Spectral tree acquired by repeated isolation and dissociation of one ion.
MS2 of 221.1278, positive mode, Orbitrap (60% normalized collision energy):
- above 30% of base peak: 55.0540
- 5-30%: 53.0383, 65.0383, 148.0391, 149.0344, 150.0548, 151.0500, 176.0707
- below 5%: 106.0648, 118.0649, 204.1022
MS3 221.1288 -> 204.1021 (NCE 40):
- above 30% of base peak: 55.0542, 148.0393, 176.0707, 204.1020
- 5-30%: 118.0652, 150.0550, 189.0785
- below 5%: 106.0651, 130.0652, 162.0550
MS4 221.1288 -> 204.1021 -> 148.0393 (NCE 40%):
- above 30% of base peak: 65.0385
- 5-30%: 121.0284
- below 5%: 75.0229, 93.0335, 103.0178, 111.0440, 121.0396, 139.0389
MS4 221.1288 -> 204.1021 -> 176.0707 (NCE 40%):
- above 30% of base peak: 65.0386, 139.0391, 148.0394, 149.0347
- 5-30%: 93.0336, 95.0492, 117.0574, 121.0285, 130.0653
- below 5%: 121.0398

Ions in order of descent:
C12H17N2O2+ -(H3N)-> C12H14NO2+ -(C4H8)-> C8H6NO2+
C12H17N2O2+ -(H3N)-> C12H14NO2+ -(C2H4)-> C10H10NO2+
adduct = [M+H]+
formula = C12H16N2O2
smiles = NC1CCN(c2ccc(C(=O)O)cc2)CC1
